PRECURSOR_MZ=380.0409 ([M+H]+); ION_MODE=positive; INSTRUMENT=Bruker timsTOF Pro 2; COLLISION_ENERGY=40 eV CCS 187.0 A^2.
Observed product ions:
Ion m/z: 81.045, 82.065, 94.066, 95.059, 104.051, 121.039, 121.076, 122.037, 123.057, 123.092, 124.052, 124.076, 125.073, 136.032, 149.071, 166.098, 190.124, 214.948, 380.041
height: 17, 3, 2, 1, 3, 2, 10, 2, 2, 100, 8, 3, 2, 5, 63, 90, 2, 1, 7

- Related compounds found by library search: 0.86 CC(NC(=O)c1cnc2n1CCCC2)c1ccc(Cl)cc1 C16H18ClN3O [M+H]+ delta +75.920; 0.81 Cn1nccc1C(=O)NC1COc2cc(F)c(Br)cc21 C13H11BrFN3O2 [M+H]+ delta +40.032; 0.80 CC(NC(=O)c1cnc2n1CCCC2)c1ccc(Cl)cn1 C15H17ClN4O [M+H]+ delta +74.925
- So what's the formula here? C16H15BrFN3O2
- Determine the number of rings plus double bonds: 10
- What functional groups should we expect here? amide, benzene ring, pyrazole, aryl fluoride, aryl bromide
- Putative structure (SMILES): O=C(NC1COc2cc(F)c(Br)cc21)c1cnn2c1CCCC2
